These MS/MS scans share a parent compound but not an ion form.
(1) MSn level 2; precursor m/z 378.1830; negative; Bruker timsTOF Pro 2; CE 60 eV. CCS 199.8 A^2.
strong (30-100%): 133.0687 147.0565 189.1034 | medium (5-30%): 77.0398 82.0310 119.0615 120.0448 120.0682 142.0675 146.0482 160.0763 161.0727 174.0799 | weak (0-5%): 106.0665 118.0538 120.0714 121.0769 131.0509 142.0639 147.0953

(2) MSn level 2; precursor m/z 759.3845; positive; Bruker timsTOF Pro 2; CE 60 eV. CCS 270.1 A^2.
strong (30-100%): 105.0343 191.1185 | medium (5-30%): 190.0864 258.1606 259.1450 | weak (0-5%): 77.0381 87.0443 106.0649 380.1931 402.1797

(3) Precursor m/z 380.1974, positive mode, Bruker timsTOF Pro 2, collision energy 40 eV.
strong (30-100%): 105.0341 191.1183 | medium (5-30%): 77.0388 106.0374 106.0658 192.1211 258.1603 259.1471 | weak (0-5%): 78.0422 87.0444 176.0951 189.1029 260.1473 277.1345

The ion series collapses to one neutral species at 379.1903 from 378.1830 as [M-H]-; 379.1886 from 759.3845 as [2M+H]+; 379.1901 from 380.1974 as [M+H]+.
Formula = C22H25N3O3
Fragments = from the [M+H]+ precursor, 258.1603 C15H20N3O+; 191.1183 C11H15N2O+; 106.0658 C7H8N+; 105.0341 C7H5O+; 77.0388 C6H5+
Smiles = Cc1cc(NC(=O)CCCNC(=O)c2ccccc2)ccc1N1CCCC1=O
